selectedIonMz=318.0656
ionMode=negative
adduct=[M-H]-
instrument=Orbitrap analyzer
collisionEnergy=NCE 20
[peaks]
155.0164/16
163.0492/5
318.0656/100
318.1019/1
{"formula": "C13H13N5O3S", "smiles": "Cc1ccc(S(=O)(=O)Nc2nc3nc(C)cc(=O)n3[nH]2)cc1"}
